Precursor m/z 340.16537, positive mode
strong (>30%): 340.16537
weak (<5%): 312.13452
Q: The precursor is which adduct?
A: [M+H]+
Q: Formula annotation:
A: C19H21N3O3
Q: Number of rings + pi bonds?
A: 11
Q: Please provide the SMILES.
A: c1(C#N)cnc2cc(OC)ccc2c1N1CCC(C(=O)OCC)CC1
Q: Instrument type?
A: Orbitrap ID-X
Q: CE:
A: NCE 20
